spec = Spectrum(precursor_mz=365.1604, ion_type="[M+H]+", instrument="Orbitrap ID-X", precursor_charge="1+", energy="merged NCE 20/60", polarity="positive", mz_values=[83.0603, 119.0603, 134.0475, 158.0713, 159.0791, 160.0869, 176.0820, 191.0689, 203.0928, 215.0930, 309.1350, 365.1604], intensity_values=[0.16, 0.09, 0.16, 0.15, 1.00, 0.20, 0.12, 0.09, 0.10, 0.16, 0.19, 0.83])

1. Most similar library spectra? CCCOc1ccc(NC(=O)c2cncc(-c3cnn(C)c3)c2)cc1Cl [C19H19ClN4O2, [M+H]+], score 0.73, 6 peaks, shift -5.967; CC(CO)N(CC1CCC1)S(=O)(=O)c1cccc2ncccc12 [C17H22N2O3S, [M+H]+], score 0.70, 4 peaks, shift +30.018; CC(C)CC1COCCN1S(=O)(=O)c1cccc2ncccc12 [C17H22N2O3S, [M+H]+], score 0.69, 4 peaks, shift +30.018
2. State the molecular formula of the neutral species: C20H20N4O3
3. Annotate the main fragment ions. 309.1350 C17H17N4O2+; 215.0930 C11H11N4O+; 203.0928 C10H11N4O+; 160.0869 C9H10N3+; 159.0791 C9H9N3+; 158.0713 C9H8N3+; 134.0475 C7H6N2O+; 83.0603 C4H7N2+
4. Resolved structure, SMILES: Cc1nccn1-c1ccnc(C(=O)NCCc2ccc3c(c2)OCCO3)c1
